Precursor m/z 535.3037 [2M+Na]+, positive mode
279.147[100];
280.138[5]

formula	C16H20N2O
fragments	279.147 C16H20N2NaO+
instrument	Bruker timsTOF Pro 2
collision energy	40 eV
ccs	217.2
